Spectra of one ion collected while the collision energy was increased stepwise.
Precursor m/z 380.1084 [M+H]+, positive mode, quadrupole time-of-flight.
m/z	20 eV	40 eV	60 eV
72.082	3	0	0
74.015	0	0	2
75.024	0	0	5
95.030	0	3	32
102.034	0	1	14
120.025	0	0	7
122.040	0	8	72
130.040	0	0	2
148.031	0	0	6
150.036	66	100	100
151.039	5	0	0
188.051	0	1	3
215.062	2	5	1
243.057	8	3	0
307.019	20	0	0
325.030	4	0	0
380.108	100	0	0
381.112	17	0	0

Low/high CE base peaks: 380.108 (C17H19FN3O4S+) / 150.036 (C8H5FNO+).
1. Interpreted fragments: 307.019 C13H8FN2O4S+, 150.036 C8H5FNO+, 122.040 C7H5FN+, 102.034 C7H4N+
2. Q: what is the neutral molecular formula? C17H18FN3O4S
3. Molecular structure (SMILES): CCN(CC)S(=O)(=O)c1ccc(=O)n(Cc2nc3cc(F)ccc3o2)c1
4. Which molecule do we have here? N,N-diethyl-1-[(5-fluoro-1,3-benzoxazol-2-yl)methyl]-6-oxo-1,6-dihydropyridine-3-sulfonamide
